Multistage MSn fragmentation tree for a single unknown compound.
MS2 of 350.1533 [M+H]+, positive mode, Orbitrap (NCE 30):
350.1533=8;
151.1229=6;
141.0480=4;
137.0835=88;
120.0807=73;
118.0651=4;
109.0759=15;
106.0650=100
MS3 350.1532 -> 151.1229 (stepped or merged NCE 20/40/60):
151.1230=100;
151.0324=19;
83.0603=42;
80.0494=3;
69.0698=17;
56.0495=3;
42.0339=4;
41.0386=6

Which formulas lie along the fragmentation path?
C17H24N3O3S+ -(C8H9NO3S)-> C9H15N2+
formula	C17H23N3O3S
smiles	Cn1cc(S(=O)(=O)N(CCO)c2ccccc2)c(C2CCCC2)n1
